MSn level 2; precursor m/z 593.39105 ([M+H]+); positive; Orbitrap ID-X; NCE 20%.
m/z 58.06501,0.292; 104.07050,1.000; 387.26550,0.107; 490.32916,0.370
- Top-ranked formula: C31H52N4O7
- Calculated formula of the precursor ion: C31H53N4O7+
- Identify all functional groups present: ester, amide, tertiary amine, nitro, benzene ring, long alkyl chain
- What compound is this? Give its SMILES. CCCCCCCCCCCCCC(=O)NC(COC(=O)CN(C)C)C(OC(=O)CN(C)C)c1ccc([N+](=O)[O-])cc1
